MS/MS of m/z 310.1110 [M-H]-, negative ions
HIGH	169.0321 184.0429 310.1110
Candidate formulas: C16H14FN5O (+0.1 ppm), C9H22N5O3PS (+0.6 ppm), C8H16ClF2N9 (-0.8 ppm), C15H21NO4S (-2.7 ppm), C19H13N5 (+3.8 ppm); 17 CHNOPSFCl formulas within 5 ppm
Elemental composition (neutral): C15H21NO4S
Fragmentation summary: 184.0429 C8H10NO2S-; 169.0321 C8H9O2S-
Structure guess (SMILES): Cc1ccc(C)c(S(=O)(=O)NC2(C(=O)O)CCCCC2)c1
Instrument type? Orbitrap ID-X
Collision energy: NCE 20%
